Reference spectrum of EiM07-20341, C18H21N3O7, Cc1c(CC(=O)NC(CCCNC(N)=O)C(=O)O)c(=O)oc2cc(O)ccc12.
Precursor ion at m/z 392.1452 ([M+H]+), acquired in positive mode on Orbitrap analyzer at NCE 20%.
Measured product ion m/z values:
'70.065': 8 "C4H8N+"; '189.055': 12 "C11H9O3+"; '216.065': 3 "C12H10NO3+"; '217.049': 100 "C12H9O4+"; '357.108': 2 "C18H17N2O6+"; '375.118': 9 "C18H19N2O7+"
